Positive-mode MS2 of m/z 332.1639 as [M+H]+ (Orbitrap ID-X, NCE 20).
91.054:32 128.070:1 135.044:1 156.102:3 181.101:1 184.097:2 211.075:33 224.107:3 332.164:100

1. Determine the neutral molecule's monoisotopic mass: 331.1572
2. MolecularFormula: C22H21NO2
3. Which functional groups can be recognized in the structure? amide; benzene ring
4. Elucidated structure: CN(Cc1ccccc1)C(=O)c1ccc(OCc2ccccc2)cc1
